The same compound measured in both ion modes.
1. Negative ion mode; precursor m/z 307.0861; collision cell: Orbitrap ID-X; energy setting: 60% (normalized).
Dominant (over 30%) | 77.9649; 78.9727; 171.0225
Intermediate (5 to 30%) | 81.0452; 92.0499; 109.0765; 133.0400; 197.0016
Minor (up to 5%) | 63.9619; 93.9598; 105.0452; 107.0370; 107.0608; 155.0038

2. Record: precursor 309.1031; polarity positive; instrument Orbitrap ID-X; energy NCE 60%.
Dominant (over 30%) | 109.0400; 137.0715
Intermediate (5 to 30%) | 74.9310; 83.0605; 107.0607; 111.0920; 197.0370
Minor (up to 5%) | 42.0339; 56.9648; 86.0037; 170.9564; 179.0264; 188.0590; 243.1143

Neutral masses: 308.0934 from 307.0861 as [M-H]-, 308.0958 from 309.1031 as [M+H]+.
Which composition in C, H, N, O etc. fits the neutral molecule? C13H16N4O3S
What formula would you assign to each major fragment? from the [M+H]+ precursor, 137.0715 C7H9N2O+, 111.0920 C6H11N2+, 109.0400 C5H5N2O+, 107.0607 C6H7N2+, 83.0605 C4H7N2+
Annotation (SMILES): CCn1ncc(C(=O)Nc2ccc(S(N)(=O)=O)cc2)c1C
Annotated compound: 1-ethyl-5-methyl-N-(4-sulfamoylphenyl)-1H-pyrazole-4-carboxamide
